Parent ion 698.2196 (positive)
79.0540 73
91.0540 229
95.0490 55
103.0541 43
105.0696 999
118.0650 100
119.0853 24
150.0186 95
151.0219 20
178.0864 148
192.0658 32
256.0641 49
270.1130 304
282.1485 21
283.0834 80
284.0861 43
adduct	[M+NH4]+
formula	C34H36N2O9S2
diagnostic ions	91.0540 = benzyl/tropylium
name	PTP1B-IN-2
smiles	COC(=O)CN(c1ccc(CN(c2ccc(OCc3ccc(C)cc3)c(C(=O)OC)c2)S(=O)(=O)Cc2ccccc2)cc1)S(C)(=O)=O
instrument	Orbitrap ID-X
collision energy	stepped or merged NCE 15/20/60
